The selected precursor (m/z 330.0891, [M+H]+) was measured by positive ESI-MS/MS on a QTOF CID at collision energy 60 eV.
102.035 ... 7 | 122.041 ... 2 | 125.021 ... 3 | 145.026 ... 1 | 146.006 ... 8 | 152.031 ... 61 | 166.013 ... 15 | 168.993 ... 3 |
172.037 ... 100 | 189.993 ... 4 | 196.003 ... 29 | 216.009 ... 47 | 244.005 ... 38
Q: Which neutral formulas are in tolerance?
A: C9H20N3O6PS (+2.4 ppm), C14H14F3N3OS (+2.6 ppm), C14H17F2N3S2 (-4.2 ppm), C16H13ClFN5 (-7.7 ppm); 73 CHNOPSFCl formulas within 10 ppm
Q: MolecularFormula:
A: C14H14F3N3OS
Q: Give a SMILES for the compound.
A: Cc1c(C(=O)N2CCC(N)C2)sc2nc(C(F)(F)F)ccc12
